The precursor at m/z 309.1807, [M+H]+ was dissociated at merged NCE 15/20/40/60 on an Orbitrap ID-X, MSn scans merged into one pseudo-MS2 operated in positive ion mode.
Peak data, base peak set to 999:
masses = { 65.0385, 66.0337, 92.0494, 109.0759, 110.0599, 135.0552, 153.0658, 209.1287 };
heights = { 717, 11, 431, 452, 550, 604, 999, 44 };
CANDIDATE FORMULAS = C14H26F2N2OS (+0.1 ppm), C16H24N2O4 (-0.6 ppm), C11H25ClN6O2 (+2.2 ppm), C13H25FN2O5 (-4.3 ppm), C9H21FN8O3 (+4.4 ppm); 11 CHNOPSFCl formulas within 5 ppm
FORMULA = C16H24N2O4
FRAGMENTS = 209.1287 C11H17N2O2+; 153.0658 C7H9N2O2+; 135.0552 C7H7N2O+; 109.0759 C6H9N2+; 92.0494 C6H6N+
RDBE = 6
GROUPS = imide, carbamate, pyridine
SMILES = c1ccc(N(C(=O)OC(C)(C)C)C(=O)OC(C)(C)C)nc1C
